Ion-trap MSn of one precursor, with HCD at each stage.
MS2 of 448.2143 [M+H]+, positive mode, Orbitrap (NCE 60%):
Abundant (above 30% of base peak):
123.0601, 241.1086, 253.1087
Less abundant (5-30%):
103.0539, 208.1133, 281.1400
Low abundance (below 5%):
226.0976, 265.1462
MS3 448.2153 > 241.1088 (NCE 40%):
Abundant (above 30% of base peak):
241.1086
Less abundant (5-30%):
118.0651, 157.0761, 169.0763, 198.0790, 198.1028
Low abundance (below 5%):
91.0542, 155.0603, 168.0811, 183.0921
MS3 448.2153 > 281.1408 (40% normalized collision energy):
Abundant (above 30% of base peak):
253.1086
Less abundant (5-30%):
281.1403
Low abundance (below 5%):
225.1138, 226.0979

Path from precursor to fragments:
C25H27FN5O2+ -(C12H14FNO)-> C13H13N4O+
What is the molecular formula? C25H26FN5O2. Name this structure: K-Ras-PDEdelta-IN-1. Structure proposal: C(=O)(CCCn1nc(C)c2cn(-c3ccc(C)cc3)nc2c1=O)NCCc1ccc(F)cc1.
